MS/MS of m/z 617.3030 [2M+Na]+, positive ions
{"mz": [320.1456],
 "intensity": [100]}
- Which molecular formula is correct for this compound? C15H23NO5
- Fragment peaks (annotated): 320.1456 C15H23NNaO5+
- Instrument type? Bruker timsTOF Pro 2
- Collision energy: 40 eV
- Collision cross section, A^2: 250.1
